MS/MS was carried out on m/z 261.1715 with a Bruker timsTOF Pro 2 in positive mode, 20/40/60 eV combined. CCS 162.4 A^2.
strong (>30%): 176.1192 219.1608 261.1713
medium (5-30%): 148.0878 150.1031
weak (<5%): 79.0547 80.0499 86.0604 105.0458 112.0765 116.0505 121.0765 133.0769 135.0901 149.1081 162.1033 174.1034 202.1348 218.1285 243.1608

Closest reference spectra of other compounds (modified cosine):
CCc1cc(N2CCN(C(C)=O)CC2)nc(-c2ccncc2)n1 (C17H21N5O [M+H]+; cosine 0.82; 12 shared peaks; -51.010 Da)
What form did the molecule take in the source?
[M+H]+
What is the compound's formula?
C14H20N4O
For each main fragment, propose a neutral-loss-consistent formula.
219.1608 C12H19N4+; 202.1348 C12H16N3+; 176.1192 C10H14N3+; 174.1034 C10H12N3+; 150.1031 C8H12N3+; 148.0878 C8H10N3+; 133.0769 C8H9N2+; 105.0458 C6H5N2+
Give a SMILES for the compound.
CC(=O)N1CCN(c2ncc3c(n2)CCCC3)CC1
